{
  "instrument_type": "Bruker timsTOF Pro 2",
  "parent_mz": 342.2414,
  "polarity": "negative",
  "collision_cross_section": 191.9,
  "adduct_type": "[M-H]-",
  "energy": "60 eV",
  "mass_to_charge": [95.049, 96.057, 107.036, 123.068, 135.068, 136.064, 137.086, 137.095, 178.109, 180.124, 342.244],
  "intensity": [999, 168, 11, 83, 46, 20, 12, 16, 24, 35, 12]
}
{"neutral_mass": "343.2484", "precursor_ion": "C18H28N7-", "formula": "C18H29N7", "groups": "tertiary amine; piperazine; pyrazole", "smiles": "Cc1nc(CN2CCN(Cc3cn(C)nc3C3CCCC3)CC2)n[nH]1"}
